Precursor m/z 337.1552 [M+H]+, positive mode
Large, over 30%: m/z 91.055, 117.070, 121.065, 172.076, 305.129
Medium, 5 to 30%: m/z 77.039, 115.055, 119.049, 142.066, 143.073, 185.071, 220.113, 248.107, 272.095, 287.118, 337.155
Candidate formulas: C12H22ClFN6O2 (+0.7 ppm), C20H20N2O3 (+1.6 ppm), C17H27ClF2S (-3.2 ppm), C12H24F4N2O2S (-4.6 ppm); 51 CHNOPSFCl formulas within 10 ppm. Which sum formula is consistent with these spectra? C20H20N2O3. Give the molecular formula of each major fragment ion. 305.129 C19H17N2O2+; 185.071 C11H9N2O+; 172.076 C11H10NO+; 121.065 C8H9O+; 91.055 C7H7+. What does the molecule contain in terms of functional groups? amide; methoxy; benzene ring. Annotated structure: COC(C(=O)NCc1ncc(-c2ccc(C)cc2)o1)c1ccccc1. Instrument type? Bruker timsTOF Pro 2. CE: stepped 20/40/60 eV. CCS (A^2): 186.8.
